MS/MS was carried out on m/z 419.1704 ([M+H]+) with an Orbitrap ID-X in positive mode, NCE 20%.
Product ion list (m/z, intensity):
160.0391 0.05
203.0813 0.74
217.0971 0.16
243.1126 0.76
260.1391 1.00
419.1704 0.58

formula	C23H22N4O4
smiles	CCOc1ccc(-c2ccc(=O)n(CCNC(=O)Cc3noc4ccccc34)n2)cc1
